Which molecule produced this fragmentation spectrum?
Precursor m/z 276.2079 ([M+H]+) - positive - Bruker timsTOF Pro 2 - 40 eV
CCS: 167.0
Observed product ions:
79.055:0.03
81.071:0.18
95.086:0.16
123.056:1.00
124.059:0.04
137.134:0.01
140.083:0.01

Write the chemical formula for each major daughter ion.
123.056 C6H7N2O+; 95.086 C7H11+; 81.071 C6H9+
What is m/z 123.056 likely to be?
C6H7N2O+
Composition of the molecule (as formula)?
C16H25N3O
Unsaturation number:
6
Which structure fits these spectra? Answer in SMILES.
Cc1[nH]nc(C(=O)NC2CCCCC23CCCC3)c1C
Which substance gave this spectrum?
4,5-dimethyl-N-{spiro[4.5]decan-6-yl}-1H-pyrazole-3-carboxamide
